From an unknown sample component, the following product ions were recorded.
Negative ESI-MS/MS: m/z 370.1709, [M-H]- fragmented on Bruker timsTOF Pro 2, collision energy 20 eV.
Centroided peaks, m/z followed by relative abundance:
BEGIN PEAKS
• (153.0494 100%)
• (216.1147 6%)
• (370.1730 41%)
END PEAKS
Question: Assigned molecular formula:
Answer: C19H25N5OS
Question: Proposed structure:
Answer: O=C(Nc1nc2c(s1)CCCC2)NC1CCC(Nc2ccccn2)CC1
